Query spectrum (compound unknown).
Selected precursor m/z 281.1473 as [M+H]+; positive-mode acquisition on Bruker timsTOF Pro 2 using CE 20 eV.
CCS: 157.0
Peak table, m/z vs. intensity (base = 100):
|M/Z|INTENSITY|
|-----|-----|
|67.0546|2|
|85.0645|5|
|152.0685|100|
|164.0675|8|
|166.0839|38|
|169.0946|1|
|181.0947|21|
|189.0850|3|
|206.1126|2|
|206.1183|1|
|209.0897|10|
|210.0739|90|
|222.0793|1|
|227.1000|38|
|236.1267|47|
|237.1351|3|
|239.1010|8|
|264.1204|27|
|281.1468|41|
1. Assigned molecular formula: C12H19F3N2O2
2. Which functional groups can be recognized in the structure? amide; primary amine; piperidine; trifluoromethyl
3. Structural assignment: NC1CCC(C(F)(F)F)N(C(=O)COCC2CC2)C1
4. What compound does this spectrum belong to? 1-[5-amino-2-(trifluoromethyl)piperidin-1-yl]-2-(cyclopropylmethoxy)ethan-1-one
